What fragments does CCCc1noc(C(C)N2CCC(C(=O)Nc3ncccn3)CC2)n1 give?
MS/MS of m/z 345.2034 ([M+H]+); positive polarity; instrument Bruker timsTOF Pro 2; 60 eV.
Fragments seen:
major: 110.0973 138.0920. moderate: 81.0711 82.0670 94.0665 96.0567 109.0895 120.0816 122.0722. minor: 79.0555 108.0814 190.0982.
CCS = 187.0
